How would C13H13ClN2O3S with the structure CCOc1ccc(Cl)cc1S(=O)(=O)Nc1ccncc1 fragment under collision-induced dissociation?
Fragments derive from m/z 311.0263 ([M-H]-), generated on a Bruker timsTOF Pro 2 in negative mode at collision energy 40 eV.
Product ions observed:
m/e: 92.038, 93.045, 125.988, 126.996, 141.983, 217.017, 280.979, 282.996
abundance: 55, 41, 38, 28, 72, 100, 49, 39
CCS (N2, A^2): 164.3
